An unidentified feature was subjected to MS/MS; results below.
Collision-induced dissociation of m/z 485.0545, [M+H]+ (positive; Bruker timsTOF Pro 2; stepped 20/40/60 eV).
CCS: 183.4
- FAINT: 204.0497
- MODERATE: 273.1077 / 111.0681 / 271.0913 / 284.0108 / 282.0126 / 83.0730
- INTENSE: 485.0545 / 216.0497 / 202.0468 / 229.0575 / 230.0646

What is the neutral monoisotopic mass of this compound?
484.0470
What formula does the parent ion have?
C18H17BrF3N6O2+
Top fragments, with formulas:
273.1077 C10H12F3N6+; 230.0646 C8H7F3N5+; 216.0497 C7H5F3N5+
The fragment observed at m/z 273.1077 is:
C10H12F3N6+
Neutral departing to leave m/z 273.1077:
C8H5BrO2
What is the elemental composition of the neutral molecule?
C18H16BrF3N6O2
Double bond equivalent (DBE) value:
12
Functional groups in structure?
amide; benzene ring; piperazine; pyrimidine; trifluoromethyl; aryl bromide
Which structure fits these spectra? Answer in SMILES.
c12ncnn1c(N1CCN(C(=O)COc3ccc(Br)cc3)CC1)cc(C(F)(F)F)n2
Chemical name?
2-(4-bromophenoxy)-1-{4-[5-(trifluoromethyl)-[1,2,4]triazolo[1,5-a]pyrimidin-7-yl]piperazin-1-yl}ethan-1-one
